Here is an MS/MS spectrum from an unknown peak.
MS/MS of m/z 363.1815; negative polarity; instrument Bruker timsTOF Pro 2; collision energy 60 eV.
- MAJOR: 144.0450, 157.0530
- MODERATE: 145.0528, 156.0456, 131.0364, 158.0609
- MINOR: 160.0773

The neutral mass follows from [M-H]- as 363.1815 + 1.0073 = 364.1888 Da.
Accurate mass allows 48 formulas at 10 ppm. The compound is C21H24N4O2 (-3.2 ppm, 12 rings plus double bonds).
Fragment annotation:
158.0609 C10H8NO-, loss of C11H15N3O
156.0456 C10H6NO-, loss of C11H17N3O
144.0450 C9H6NO-, loss of C12H17N3O
Cleaved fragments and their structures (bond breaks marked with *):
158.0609 *Cc1c[nH]c2cccc(OC)c12
156.0456 *CCc1c[nH]c2cccc(O*)c12
144.0450 *c1c[nH]c2cccc(OC)c12
Note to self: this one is COc1cccc2[nH]cc(CCNC(=O)c3ccc(NCC4CC4)nc3)c12, C21H24N4O2.
